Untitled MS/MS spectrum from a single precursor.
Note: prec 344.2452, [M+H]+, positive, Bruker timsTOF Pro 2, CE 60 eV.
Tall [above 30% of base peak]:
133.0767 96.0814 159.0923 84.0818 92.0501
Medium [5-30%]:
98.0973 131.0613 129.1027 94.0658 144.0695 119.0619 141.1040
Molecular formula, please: C19H29N5O. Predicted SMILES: CC(NC1CCN(CC(=O)N(C)C)CC1)c1nc2ccccc2n1C.
